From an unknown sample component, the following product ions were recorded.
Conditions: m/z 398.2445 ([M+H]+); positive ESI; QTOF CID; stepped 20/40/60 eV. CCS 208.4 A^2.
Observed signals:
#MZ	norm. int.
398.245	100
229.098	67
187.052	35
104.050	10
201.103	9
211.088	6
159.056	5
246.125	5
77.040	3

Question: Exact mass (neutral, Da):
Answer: 397.2365
Question: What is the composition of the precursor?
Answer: C23H32N3O3+
Question: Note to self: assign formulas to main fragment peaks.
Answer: 229.098 C13H13N2O2+; 211.088 C13H11N2O+; 201.103 C12H13N2O+; 187.052 C10H7N2O2+; 104.050 C7H6N+
Question: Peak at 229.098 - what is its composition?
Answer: C13H13N2O2+
Question: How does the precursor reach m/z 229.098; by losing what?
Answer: C10H19NO
Question: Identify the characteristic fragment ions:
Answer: 77.040 = phenyl
Question: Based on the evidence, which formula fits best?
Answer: C23H31N3O3
Question: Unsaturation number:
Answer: 10
Question: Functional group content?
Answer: amide, benzene ring, pyrazole
Question: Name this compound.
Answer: N-{3-oxaspiro[5.5]undecan-9-yl}-1-phenyl-4-propoxy-1H-pyrazole-3-carboxamide
Question: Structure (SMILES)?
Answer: CCCOc1cn(-c2ccccc2)nc1C(=O)NC1CCC2(CCOCC2)CC1
